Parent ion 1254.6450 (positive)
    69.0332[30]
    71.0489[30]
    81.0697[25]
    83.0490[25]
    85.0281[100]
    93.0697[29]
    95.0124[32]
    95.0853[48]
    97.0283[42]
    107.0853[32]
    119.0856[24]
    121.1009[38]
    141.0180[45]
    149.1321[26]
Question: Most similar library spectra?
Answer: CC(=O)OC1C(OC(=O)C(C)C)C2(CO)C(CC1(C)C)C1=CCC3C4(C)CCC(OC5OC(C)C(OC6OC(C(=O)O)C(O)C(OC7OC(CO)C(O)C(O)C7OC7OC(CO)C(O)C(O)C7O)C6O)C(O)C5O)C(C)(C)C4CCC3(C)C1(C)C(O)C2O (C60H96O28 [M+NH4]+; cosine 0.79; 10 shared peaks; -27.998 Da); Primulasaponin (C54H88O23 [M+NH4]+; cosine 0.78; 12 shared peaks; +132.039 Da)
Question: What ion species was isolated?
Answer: [M+NH4]+
Question: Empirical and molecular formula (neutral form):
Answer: C59H96O27
Question: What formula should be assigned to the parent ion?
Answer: C59H100NO27+
Question: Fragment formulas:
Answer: 141.0180 C6H5O4+; 97.0283 C5H5O2+; 85.0281 C4H5O2+
Question: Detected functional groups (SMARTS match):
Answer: carboxylic acid; alcohol; glycoside
Question: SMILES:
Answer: CC1OC(OC2C(OC3C(O)C(C(=O)O)OC(OC4CCC5(C)C(CCC6(C)C5CCC57OCC8(CCC(C)(C)CC85)C(O)CC67C)C4(C)C)C3OC3OC(CO)C(OC4OCC(O)C(O)C4O)C(O)C3O)OC(CO)C(O)C2O)C(O)C(O)C1O
Question: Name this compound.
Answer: Primulic acid 2
Question: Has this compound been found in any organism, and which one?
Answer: Primula veris
Question: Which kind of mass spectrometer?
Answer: Orbitrap ID-X
Question: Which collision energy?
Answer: NCE 60
